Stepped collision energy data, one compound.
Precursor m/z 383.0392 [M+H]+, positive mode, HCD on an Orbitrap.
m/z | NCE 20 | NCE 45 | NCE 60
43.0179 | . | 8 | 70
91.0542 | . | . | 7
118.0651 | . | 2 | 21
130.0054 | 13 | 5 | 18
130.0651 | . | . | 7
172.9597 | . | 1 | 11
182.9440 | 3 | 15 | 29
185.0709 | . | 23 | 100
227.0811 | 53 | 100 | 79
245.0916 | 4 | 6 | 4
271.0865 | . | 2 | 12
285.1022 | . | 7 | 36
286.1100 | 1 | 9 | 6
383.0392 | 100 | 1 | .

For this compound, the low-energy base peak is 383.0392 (C19H16BrN2O2+) and the high-energy base peak is 185.0709 (C11H9N2O+).
Fragments: 285.1022 C19H13N2O+, 271.0865 C18H11N2O+, 227.0811 C13H11N2O2+, 185.0709 C11H9N2O+, 182.9440 C7H4BrO+, 43.0179 C2H3O+
Formula: C19H15BrN2O2
Smiles: C(=O)(c1cccc(Br)c1)c1cn(-c2cccc(C)c2)nc1C(C)=O
Name: 1-[4-(3-bromobenzoyl)-1-(3-methylphenyl)-1H-pyrazol-3-yl]ethanone
